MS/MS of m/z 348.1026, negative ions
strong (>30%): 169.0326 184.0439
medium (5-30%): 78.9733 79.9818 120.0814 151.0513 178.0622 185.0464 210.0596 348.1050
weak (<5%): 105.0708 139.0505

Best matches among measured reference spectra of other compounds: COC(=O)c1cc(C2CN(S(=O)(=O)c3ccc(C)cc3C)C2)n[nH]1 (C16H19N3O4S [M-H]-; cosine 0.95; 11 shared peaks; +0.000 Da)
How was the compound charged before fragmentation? [M-H]-
Candidate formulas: C16H19N3O4S (+0.7 ppm), C19H15F4NO (+2.6 ppm), C12H18F2N5O3P (-4.7 ppm), C12H19N3O9 (-6.5 ppm); 83 CHNOPSFCl formulas within 10 ppm
What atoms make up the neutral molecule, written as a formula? C16H19N3O4S
Molecular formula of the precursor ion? C16H18N3O4S-
Write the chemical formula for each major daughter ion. 184.0439 C8H10NO2S-; 169.0326 C8H9O2S-; 151.0513 C7H7N2O2-
In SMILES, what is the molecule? CCc1ccccc1S(=O)(=O)N1CC(c2cc(C(=O)OC)[nH]n2)C1
Instrument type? Bruker timsTOF Pro 2
Energy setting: 40 eV
Collision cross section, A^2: 183.5
